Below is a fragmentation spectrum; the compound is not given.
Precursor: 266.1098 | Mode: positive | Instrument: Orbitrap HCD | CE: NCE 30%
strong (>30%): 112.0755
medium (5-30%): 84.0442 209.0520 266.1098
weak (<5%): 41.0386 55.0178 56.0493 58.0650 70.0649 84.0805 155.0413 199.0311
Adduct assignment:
[M+H]+
Formula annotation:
C13H13F2N3O
Molecular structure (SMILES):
O=C(CCn1cnc2cc(F)c(F)cc21)NC1CC1
